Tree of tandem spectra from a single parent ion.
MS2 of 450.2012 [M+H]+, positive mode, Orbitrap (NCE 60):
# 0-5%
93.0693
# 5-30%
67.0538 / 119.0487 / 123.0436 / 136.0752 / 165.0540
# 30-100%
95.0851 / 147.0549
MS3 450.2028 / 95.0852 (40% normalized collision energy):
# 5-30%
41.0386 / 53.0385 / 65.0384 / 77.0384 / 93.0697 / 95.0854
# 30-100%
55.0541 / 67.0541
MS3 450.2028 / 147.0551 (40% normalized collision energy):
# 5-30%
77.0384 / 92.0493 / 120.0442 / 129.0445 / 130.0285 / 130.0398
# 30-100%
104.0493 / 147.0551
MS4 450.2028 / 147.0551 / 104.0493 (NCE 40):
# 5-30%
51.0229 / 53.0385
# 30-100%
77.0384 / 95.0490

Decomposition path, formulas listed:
C25H28N3O5+, minus C18H17N3O5 gives C7H11+
C25H28N3O5+, minus C17H21NO4 gives C8H7N2O+, minus CHNO gives C7H6N+
formula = C25H27N3O5
smiles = O=C(NC(Cc1ccc(O)cc1)C(=O)O)C1CCC(Cn2cnc3ccccc3c2=O)CC1
